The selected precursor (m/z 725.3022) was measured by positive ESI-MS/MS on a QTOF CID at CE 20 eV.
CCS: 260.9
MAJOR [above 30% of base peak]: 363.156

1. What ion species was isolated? [2M+H]+
2. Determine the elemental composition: C18H22N2O6
